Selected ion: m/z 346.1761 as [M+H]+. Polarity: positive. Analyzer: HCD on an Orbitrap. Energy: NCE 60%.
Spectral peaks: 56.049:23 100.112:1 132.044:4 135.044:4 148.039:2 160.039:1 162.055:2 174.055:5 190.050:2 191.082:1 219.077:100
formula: C18H23N3O4
groups: amide; urea; benzene ring; piperidine
smiles: CC1CCN(C(=O)CN2CCN(c3ccc4c(c3)OCO4)C2=O)CC1
